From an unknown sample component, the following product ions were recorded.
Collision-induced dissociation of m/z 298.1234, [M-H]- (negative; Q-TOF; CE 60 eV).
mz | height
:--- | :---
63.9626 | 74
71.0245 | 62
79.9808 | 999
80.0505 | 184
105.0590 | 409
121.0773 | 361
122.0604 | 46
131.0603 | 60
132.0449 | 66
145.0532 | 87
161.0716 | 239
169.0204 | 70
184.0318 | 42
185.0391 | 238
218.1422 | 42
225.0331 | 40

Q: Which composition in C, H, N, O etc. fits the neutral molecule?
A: C13H21N3O3S
Q: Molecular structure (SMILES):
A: Cc1cc(NC(=O)C(N)C(C)(C)C)cc(S(N)(=O)=O)c1
